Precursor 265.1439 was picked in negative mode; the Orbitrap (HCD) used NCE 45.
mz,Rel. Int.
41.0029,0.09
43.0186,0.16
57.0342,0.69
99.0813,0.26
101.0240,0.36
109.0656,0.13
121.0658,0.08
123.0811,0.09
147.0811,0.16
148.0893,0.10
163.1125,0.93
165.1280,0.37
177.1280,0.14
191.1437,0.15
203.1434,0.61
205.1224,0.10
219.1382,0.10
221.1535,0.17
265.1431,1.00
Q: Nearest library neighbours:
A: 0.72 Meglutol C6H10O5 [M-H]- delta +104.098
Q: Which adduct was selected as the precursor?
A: [M-H]-
Q: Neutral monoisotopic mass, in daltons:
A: 266.1518
Q: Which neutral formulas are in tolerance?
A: C15H22O4 (-2.4 ppm), C16H23FS (+2.7 ppm), C8H19FN6O3 (+3.4 ppm); 7 CHNOPSFCl formulas within 5 ppm
Q: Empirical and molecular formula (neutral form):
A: C15H22O4
Q: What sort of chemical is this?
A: Lipids and lipid-like molecules > Prenol lipids > Diterpenoids
Q: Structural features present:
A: carboxylic acid; ketone; alcohol
Q: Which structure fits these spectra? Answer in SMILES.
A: CC1C(=O)CC2C3C(O)CC(C(=O)O)C12CC3(C)C
